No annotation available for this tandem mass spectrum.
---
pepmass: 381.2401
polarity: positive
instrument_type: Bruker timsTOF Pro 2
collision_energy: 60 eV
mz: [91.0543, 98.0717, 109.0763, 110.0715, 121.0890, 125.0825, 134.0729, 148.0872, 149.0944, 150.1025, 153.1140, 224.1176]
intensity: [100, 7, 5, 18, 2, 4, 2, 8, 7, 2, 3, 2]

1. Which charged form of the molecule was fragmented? [M+H]+
2. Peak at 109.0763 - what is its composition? C6H9N2+
3. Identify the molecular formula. C21H28N6O
4. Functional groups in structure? tertiary amine, benzene ring, morpholine, pyrazole
5. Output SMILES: CCc1nc(CN2CCOCC2c2c(C)nn(Cc3ccccc3)c2C)n[nH]1
6. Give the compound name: 3-(1-benzyl-3,5-dimethyl-1H-pyrazol-4-yl)-4-[(5-ethyl-1H-1,2,4-triazol-3-yl)methyl]morpholine
